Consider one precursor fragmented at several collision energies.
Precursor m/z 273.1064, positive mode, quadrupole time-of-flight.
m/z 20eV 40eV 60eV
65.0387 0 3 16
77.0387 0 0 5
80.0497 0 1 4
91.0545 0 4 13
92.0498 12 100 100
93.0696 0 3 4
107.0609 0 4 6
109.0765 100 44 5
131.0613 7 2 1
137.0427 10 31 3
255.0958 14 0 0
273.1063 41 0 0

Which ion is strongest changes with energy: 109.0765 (C6H9N2+) at the low end, 92.0498 (C6H6N+) at the high end.
{"adduct": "[M+H]+", "formula": "C15H16N2OS", "smiles": "c1(C)ccc(SCC(=O)NCc2ccccn2)cc1"}
